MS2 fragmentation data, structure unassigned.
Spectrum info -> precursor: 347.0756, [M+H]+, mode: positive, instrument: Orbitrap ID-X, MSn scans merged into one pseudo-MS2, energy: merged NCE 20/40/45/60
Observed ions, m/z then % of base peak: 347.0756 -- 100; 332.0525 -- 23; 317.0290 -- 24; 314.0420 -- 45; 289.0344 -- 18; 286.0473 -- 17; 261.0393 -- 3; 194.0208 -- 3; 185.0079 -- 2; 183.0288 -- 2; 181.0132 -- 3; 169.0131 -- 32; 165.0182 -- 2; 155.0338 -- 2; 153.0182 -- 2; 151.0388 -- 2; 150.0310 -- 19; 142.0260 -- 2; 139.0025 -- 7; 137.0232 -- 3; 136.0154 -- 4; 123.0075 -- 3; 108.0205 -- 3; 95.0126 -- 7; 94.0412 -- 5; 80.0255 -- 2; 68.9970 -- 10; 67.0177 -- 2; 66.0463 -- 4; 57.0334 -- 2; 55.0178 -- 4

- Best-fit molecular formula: C17H14O8
- Which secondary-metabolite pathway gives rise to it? Shikimates and Phenylpropanoids; Flavonoids; Flavones
- Which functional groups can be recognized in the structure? phenol; methoxy; benzene ring
- Output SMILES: COc1c(O)ccc(O)c1-c1cc(=O)c2c(O)cc(O)c(OC)c2o1
- Name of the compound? Ganhuangenin
